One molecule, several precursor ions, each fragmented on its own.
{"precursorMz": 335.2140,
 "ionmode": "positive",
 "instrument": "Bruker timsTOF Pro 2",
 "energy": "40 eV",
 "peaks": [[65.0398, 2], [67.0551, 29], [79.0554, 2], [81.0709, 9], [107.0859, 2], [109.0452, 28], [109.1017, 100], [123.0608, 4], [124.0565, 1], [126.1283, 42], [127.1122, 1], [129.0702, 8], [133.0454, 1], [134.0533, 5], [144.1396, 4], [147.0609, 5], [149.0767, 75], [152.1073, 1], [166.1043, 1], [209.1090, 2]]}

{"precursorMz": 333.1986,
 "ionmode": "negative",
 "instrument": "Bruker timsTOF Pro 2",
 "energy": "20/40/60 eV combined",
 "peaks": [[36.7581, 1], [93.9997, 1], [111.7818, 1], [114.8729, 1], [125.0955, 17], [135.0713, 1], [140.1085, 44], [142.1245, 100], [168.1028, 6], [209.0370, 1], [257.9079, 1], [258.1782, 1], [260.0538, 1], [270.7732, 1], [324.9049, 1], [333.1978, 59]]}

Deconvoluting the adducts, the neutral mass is 334.2067 from 335.2140 as [M+H]+, 334.2059 from 333.1986 as [M-H]-.
Formula	C19H27FN2O2
Fragments	from the [M-H]- precursor, 168.1028 C9H14NO2-, 142.1245 C8H16NO-, 140.1085 C8H14NO-, 125.0955 C8H13O-
Smiles	O=C(NCCC1CCCCC1O)NC1CC(c2ccccc2F)C1
